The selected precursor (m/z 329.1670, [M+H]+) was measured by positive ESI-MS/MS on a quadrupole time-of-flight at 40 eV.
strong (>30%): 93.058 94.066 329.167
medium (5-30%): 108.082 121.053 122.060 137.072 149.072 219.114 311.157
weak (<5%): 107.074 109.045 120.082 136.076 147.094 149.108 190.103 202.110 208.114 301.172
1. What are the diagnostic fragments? 109.045 = fluorobenzyl
2. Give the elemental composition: C19H21FN2O2
3. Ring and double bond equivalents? 10
4. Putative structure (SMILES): Cc1cc(C(=O)N2CCC(O)(Cc3cccc(F)c3)CC2)ccn1
